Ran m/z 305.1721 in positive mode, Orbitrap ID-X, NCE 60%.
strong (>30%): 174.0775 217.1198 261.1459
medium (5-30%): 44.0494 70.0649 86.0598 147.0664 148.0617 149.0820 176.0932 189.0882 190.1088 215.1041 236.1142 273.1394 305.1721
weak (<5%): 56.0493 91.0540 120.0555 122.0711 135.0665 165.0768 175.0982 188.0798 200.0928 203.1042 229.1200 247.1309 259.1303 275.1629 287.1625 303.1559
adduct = [M+H]+
formula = C14H20N6O2
smiles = Cn1ncc2c(N3CCOCC3)nc(N3CCOCC3)nc21
